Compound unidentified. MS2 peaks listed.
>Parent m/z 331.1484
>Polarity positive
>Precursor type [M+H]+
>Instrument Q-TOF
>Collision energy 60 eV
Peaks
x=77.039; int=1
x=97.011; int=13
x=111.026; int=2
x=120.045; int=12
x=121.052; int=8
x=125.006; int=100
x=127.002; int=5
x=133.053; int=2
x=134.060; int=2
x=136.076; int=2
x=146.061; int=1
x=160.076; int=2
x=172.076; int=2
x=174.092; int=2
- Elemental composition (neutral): C18H22N2O2S
- Top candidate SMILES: C(NC(=O)c1ccc(C)s1)C1CCN(c2ccccc2OC)C1
